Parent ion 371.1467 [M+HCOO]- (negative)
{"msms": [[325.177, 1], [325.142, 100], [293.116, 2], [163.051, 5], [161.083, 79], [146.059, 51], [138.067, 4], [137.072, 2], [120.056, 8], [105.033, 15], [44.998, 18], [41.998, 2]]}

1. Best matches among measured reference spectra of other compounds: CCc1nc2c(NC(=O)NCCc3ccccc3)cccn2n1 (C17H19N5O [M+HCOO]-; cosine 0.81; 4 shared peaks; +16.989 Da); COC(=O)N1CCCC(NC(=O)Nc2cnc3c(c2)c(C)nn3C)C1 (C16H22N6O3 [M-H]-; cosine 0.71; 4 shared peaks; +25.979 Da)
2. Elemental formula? C16H18N6O2
3. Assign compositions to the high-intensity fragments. 325.142 C16H17N6O2-, 161.083 C8H9N4-, 146.059 C7H6N4-
4. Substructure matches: methoxy, urea, pyridine, pyrazole
5. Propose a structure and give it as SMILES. COc1ncccc1CNC(=O)Nc1cnc2c(c1)c(C)nn2C
6. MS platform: Orbitrap ID-X
7. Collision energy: NCE 15/20/60 merged
